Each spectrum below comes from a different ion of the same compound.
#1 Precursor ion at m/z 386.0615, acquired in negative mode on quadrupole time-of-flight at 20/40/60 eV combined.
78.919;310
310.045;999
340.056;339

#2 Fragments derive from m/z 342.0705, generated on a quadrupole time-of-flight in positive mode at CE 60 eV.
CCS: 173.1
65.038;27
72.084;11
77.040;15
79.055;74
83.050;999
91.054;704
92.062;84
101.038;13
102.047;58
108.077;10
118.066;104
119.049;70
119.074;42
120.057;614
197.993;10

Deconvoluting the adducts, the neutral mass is 341.0633 from 386.0615 as [M+HCOO]-; 341.0632 from 342.0705 as [M+H]+.
Q: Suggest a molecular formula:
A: C15H20BrNO3
Q: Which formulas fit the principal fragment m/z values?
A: from the [M+HCOO]- precursor, 340.056 C15H19BrNO3-; 310.045 C14H17BrNO2-; 78.919 Br-
Q: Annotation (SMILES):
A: O=C(CC1CCOCC1)NC(CO)c1cccc(Br)c1
